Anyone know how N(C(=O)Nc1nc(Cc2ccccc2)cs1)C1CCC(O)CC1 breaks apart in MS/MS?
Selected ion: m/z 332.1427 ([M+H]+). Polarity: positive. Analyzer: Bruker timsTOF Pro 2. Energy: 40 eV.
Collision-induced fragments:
HIGH | 191.064 [C10H11N2S+], 113.017 [C4H5N2S+]
MID | 91.055 [C7H7+]
LOW | 217.044 [C11H9N2OS+], 138.997 [C5H3N2OS+]
Collision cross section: 186.6
